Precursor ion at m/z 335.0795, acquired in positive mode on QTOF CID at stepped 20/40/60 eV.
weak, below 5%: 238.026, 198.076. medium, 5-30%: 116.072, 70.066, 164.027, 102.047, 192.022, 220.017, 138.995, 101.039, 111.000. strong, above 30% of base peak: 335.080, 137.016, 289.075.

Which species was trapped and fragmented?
[M+H]+
Precursor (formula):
C16H16ClN2O4+
Fragment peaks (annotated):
289.075 C15H14ClN2O2+; 220.017 C11H7ClNO2+; 192.022 C10H7ClNO+; 164.027 C9H7ClN+; 116.072 C5H10NO2+; 111.000 C6H4Cl+; 70.066 C4H8N+
Annotated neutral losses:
CH2O2 (formic acid (or H2O + CO)) to 289.075
Based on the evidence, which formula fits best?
C16H15ClN2O4
Name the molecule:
(2R)-1-{2-[2-(4-chlorophenyl)-1,3-oxazol-4-yl]acetyl}pyrrolidine-2-carboxylic acid
Give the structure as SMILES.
O=C(O)C1CCCN1C(=O)Cc1coc(-c2ccc(Cl)cc2)n1
